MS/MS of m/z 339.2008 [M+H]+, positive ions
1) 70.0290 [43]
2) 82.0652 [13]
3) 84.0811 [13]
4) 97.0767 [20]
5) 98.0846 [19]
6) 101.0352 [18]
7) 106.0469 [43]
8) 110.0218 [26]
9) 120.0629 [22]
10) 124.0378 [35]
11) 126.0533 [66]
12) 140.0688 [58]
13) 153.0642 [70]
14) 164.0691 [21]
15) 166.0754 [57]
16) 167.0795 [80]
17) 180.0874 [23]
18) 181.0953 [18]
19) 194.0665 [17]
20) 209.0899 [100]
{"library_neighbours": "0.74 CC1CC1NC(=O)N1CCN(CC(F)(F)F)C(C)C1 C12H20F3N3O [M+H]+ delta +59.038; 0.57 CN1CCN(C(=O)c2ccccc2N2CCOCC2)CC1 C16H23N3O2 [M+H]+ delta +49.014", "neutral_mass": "338.1930", "formula": "C14H25F3N4O2", "smiles": "CC1CN(C(=O)NCC(=O)NC(C)(C)C)CCN1CC(F)(F)F", "instrument": "Bruker timsTOF Pro 2", "collision_energy": "60 eV", "ccs": "183.8"}
